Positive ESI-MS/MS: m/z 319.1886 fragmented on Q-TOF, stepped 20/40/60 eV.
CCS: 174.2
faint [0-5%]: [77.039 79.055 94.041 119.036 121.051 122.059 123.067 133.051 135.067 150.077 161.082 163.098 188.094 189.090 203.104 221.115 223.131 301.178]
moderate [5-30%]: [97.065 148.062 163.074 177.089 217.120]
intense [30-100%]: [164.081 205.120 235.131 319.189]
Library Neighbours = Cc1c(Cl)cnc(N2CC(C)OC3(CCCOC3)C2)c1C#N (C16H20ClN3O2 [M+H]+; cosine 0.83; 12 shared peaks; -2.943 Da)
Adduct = [M+H]+
Candidate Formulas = C15H22N6O2 (+2.8 ppm), C10H23ClN10 (+5.5 ppm), C14H26N2O6 (+7.0 ppm), C23H23F (+9.3 ppm), C16H31O2PS (+9.7 ppm); 26 CHNOPSFCl formulas within 10 ppm
Formula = C15H22N6O2
Groups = morpholine, pyrazole, pyrimidine
Smiles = CC1CN(c2nc(N)c3cnn(C)c3n2)CC2(CCCOC2)O1
